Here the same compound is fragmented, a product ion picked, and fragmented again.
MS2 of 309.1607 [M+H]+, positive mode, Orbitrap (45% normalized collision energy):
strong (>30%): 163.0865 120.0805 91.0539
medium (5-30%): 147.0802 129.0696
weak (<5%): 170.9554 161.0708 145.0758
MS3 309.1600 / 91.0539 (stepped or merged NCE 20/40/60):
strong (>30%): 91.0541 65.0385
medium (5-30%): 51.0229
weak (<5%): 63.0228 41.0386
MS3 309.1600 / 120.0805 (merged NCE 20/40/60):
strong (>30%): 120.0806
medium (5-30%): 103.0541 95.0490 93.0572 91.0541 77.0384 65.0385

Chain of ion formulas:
C19H21N2O2+, minus C12H14N2O2 gives C7H7+
C19H21N2O2+, minus C11H11NO2 gives C8H10N+
Elemental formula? C19H20N2O2. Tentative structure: O=C(CCCc1ccccc1)Nc1ccc2c(c1)C(=O)NCC2.
